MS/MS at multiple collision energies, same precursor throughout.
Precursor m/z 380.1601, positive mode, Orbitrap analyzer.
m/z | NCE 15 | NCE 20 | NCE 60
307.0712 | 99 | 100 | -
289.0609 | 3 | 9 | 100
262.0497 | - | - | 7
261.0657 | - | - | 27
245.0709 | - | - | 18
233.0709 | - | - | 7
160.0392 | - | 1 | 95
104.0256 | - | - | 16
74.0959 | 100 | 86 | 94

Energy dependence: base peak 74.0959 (C4H12N+) at low CE -> 289.0609 (C17H9N2O3+) at high CE.
1. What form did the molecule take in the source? [M+H]+
2. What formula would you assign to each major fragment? 307.0712 C17H11N2O4+; 289.0609 C17H9N2O3+; 261.0657 C16H9N2O2+; 160.0392 C9H6NO2+; 104.0256 C7H4O+; 74.0959 C4H12N+
3. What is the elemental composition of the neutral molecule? C21H21N3O4
4. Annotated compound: 2-{[(1,3-dioxo-1,3-dihydro-2H-isoindol-2-yl)acetyl]amino}-N,N-diethylbenzamide
5. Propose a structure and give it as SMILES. CCN(CC)C(=O)c1ccccc1NC(=O)CN1C(=O)c2ccccc2C1=O
